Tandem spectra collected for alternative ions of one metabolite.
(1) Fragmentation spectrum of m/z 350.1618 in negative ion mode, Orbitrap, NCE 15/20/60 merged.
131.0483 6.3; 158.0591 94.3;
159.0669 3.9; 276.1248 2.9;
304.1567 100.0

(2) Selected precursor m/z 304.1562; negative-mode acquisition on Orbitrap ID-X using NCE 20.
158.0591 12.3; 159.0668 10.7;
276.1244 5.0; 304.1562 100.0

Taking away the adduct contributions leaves 305.1636 from 350.1618 as [M+HCOO]-, 305.1635 from 304.1562 as [M-H]-.
Q: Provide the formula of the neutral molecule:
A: C18H19N5
Q: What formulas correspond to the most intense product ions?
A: from the [M-H]- precursor, 276.1244 C16H14N5-, 159.0668 C8H7N4-, 158.0591 C8H6N4-
Q: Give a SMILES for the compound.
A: c1cc(NCc2ccc(C3CCC3)nc2)cc(-c2ncn[nH]2)c1
